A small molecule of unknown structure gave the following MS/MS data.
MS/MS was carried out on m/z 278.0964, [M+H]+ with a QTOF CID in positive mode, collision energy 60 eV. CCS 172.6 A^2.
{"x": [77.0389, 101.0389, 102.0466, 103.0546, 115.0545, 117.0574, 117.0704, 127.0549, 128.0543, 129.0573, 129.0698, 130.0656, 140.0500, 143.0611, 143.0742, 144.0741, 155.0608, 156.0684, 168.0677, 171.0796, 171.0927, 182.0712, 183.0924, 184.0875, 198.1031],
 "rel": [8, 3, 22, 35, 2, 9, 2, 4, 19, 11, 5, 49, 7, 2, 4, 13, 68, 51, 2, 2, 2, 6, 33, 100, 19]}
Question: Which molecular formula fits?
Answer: C13H15N3O2S
Question: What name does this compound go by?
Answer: N-{1-[4-(pyrimidin-5-yl)phenyl]ethyl}methanesulfonamide
Question: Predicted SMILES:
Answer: CC(NS(C)(=O)=O)c1ccc(-c2cncnc2)cc1
